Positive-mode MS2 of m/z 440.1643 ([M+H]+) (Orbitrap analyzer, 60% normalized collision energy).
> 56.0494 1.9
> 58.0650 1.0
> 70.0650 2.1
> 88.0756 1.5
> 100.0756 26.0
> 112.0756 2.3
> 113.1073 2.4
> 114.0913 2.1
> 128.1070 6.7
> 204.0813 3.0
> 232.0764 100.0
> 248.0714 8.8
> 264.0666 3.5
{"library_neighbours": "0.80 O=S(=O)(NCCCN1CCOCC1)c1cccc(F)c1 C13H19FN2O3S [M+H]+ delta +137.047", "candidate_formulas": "C17H30ClF4NO3S (-0.2 ppm), C23H25N3O4S (+1.0 ppm), C24H26FN3S2 (+4.1 ppm); 100 CHNOPSFCl formulas within 5 ppm", "formula": "C23H25N3O4S", "smiles": "O=c1[nH]c2c(c3ccccc13)Cc1cc(S(=O)(=O)NCCCN3CCOCC3)ccc1-2"}
